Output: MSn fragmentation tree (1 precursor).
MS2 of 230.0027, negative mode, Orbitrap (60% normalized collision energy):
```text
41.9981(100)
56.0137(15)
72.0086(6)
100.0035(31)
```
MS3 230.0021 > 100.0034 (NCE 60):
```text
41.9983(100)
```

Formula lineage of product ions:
C9H6ClFNO3- -(C6H4ClF)-> C3H2NO3-
How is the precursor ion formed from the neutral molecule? [M-H]-. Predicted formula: C9H7ClFNO3. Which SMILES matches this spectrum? O=C(O)CNC(=O)c1c(F)cccc1Cl. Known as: 2-[(2-chloro-6-fluorophenyl)formamido]acetic acid.
